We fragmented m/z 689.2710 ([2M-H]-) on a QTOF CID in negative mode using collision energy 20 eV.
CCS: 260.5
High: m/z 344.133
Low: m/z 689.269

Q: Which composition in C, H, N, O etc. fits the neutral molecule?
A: C19H23NO3S
Q: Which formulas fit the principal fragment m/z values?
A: 344.133 C19H22NO3S-
